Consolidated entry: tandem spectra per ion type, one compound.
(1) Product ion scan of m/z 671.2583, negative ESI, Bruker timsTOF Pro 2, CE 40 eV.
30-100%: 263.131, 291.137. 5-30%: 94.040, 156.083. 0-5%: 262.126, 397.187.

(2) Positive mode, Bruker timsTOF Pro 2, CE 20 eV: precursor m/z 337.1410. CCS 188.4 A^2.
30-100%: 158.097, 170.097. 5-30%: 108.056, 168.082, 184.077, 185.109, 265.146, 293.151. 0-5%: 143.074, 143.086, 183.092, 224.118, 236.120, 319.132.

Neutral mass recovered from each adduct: 336.1328 from 671.2583 as [2M-H]-, 336.1337 from 337.1410 as [M+H]+.
{"formula": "C17H16N6O2", "fragments": "from the [2M-H]- precursor, 291.137 C16H15N6-; 94.040 C4H4N3-", "smiles": "Cc1c(C(=O)O)nnn1-c1cccc2c1CCN(c1cnccn1)C2"}
